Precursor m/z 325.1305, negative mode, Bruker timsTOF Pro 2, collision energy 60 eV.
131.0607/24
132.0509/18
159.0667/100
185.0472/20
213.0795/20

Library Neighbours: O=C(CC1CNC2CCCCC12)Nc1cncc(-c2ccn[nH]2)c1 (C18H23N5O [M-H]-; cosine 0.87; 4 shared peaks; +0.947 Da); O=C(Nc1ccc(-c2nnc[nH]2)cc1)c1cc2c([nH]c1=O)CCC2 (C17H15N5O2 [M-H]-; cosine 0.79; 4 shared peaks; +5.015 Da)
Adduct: [M-H]-
Formula: C17H18N4O3
Fragments: 213.0795 C11H9N4O-; 185.0472 C9H5N4O-; 159.0667 C8H7N4-
Groups: carboxylic acid; amide; benzene ring
Smiles: O=C(O)C1(C(=O)Nc2cccc(-c3nnc[nH]3)c2)CC2(CCC2)C1
